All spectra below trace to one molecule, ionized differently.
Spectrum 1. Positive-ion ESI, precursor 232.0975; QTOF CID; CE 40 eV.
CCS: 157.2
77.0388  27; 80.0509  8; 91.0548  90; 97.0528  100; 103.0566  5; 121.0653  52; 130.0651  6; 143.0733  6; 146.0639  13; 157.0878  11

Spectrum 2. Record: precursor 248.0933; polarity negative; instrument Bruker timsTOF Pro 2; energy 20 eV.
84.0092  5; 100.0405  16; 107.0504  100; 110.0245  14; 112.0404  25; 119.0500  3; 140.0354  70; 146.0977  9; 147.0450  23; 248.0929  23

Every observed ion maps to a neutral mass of 249.1008 from 232.0975 as [M+H-H2O]+; 249.1006 from 248.0933 as [M-H]-.
{"formula": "C13H15NO4", "fragments": "from the [M-H]- precursor, 147.0450 C9H7O2-; 140.0354 C6H6NO3-; 112.0404 C5H6NO2-; 107.0504 C7H7O-; 100.0405 C4H6NO2-", "name": "1-[2-(2-methylphenoxy)acetamido]cyclopropane-1-carboxylic acid", "smiles": "Cc1ccccc1OCC(=O)NC1(C(=O)O)CC1"}
